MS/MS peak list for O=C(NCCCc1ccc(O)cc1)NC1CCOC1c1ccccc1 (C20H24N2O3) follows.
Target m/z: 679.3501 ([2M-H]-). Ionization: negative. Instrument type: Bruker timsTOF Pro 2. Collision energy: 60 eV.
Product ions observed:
339.172 14 "C20H23N2O3-", 193.099 100 "C10H13N2O2-", 176.070 66 "C10H10NO2-", 150.093 31 "C9H12NO-"
Ion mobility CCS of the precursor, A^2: 259.8
